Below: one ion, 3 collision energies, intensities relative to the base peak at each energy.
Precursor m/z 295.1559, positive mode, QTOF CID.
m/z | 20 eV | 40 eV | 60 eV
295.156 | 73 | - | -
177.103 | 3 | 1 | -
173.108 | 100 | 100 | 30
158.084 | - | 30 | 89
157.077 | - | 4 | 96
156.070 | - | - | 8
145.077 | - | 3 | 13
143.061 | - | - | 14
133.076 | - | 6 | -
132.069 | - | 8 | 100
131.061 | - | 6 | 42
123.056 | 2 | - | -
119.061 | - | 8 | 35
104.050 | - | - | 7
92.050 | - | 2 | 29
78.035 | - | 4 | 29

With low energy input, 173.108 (C11H13N2+) is the prominent product ion; with high energy input, 132.069 (C8H8N2+) is.
Q: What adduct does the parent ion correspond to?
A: [M+H]+
Q: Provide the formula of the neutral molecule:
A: C17H18N4O
Q: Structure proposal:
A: [nH]1c(C(NC(=O)c2ccccn2)C(C)C)nc2ccccc12
